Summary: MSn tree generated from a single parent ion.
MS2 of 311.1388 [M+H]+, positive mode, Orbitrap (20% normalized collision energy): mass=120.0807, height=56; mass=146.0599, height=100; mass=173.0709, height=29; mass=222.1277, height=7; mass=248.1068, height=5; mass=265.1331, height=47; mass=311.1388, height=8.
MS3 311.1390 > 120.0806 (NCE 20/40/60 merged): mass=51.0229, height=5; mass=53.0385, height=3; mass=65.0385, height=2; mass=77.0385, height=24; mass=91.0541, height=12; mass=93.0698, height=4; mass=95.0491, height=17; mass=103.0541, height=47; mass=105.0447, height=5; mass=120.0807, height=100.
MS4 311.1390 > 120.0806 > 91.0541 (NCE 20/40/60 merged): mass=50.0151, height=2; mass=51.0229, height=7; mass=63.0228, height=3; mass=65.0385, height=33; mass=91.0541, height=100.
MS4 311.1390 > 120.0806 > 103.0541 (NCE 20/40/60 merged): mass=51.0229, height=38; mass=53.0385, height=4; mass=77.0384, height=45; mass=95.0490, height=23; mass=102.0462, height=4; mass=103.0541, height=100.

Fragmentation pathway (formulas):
C18H19N2O3+ -(C10H9NO3)-> C8H10N+ -(CH3N)-> C7H7+
C18H19N2O3+ -(C10H9NO3)-> C8H10N+ -(H3N)-> C8H7+
Assigned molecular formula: C18H18N2O3
Proposed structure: OC(=O)C(Cc1ccccc1)NC(=O)N1CCc2ccccc21
Identity: N-(2,3-dihydro-1H-indol-1-ylcarbonyl)-L-phenylalanine
